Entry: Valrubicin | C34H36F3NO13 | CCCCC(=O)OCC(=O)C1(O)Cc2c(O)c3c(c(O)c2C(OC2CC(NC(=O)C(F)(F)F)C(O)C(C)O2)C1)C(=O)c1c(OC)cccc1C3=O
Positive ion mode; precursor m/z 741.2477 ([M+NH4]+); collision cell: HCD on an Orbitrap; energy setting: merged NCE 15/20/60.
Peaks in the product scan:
over 30% | 379.0811 [C21H15O7+], 57.0696 [C4H9+], 85.0644 [C5H9O+]
5 to 30% | 463.1378, 95.0487 [C6H7O+], 226.0684 [C8H11F3NO3+], 113.0593 [C6H9O2+], 333.0391, 69.0331 [C4H5O+], 481.1499, 346.0455, 67.0540 [C5H7+], 350.0793, 321.0754 [C19H13O5+]
